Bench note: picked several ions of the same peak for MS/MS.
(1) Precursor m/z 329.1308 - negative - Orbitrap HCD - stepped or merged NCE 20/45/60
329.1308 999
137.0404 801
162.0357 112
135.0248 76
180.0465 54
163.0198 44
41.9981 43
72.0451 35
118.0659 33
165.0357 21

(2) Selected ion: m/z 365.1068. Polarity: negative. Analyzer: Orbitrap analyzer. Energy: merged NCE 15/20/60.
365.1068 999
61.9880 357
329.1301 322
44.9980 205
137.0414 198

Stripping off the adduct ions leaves 330.1381 from 329.1308 as [M-H]-, 330.1374 from 365.1068 as [M+Cl]-.
1. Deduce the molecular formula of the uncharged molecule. C18H19FN2O3
2. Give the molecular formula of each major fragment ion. from the [M-H]- precursor, 180.0465 C9H7FNO2-, 163.0198 C9H4FO2-, 162.0357 C9H5FNO-, 137.0404 C8H6FO-, 135.0248 C8H4FO-
3. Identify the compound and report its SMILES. O=C(NCC(CO)Cc1cccnc1)C1Cc2cc(F)ccc2O1
